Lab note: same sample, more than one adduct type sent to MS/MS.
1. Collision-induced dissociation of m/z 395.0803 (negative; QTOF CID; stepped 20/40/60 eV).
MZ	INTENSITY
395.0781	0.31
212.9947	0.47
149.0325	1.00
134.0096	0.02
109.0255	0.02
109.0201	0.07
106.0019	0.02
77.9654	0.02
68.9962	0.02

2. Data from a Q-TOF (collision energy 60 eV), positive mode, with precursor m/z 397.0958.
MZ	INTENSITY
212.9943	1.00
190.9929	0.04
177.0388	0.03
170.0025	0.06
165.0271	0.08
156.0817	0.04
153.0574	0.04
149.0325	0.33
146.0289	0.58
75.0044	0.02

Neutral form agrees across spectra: 396.0876 from 395.0803 as [M-H]-, 396.0885 from 397.0958 as [M+H]+.
What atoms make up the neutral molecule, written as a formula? C17H15F3N4O2S
Which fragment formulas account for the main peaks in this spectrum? from the [M-H]- precursor, 212.9947 C5H4F3N2O2S-; 149.0325 C5H4F3N2-; 109.0201 C5H2FN2-
Structural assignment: c1cc(C2=CCN(S(=O)(=O)c3cn(C)nc3C(F)(F)F)CC2)ccc1C#N
